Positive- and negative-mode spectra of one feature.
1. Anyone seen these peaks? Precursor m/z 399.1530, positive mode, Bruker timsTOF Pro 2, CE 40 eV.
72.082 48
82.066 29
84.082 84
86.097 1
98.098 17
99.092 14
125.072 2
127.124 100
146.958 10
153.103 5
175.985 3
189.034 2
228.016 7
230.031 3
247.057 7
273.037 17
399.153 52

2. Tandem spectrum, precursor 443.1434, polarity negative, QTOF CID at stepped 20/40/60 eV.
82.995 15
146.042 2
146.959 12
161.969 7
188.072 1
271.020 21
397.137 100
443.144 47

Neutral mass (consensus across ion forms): 398.1457 from 399.1530 as [M+H]+, 398.1452 from 443.1434 as [M+HCOO]-
formula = C17H26N4O3S2
fragments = from the [M+HCOO]- precursor, 397.137 C17H25N4O3S2-; 161.969 C4H4NO2S2-; 146.959 C4H3O2S2-; 82.995 C4H3S-
smiles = C1CC2CCN1CCN2C(=O)NCC1CCN(S(=O)(=O)c2cccs2)C1
